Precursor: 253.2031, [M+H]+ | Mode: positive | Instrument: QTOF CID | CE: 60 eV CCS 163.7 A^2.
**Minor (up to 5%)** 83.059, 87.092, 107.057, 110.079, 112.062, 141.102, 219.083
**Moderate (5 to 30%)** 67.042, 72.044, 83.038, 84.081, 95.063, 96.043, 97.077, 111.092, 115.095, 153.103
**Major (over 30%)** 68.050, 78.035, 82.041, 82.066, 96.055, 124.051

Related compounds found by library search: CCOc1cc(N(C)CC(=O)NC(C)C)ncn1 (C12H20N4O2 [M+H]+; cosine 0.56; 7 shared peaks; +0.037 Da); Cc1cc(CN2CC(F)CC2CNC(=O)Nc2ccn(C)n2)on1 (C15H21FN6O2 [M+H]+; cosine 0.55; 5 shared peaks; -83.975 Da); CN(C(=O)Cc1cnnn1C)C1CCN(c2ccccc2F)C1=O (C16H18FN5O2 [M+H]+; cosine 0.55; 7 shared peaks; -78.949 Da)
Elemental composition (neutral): C13H24N4O
What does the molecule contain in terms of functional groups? amide
Can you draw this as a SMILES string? CCC(CC)CN(CC)C(=O)CCc1c[nH]nn1
